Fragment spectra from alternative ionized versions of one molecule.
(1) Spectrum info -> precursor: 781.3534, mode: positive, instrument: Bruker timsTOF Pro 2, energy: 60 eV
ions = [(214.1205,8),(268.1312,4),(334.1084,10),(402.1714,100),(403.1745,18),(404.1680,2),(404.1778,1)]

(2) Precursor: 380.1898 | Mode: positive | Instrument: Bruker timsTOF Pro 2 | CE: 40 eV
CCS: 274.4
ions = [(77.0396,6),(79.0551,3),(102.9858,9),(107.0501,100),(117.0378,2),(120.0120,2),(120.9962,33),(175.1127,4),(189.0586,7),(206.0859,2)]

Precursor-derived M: 379.1821 from 781.3534 as [2M+Na]+, 379.1825 from 380.1898 as [M+H]+.
Q: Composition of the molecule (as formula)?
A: C20H29NO4S
Q: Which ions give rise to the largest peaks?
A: from the [M+H]+ precursor, 189.0586 C8H13O3S+; 120.9962 C3H5O3S+; 107.0501 C7H7O+; 102.9858 C3H3O2S+; 77.0396 C6H5+
Q: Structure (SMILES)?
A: N(Cc1ccccc1OC1CCCC1)C(=O)CCS(=O)(=O)C1CCCC1
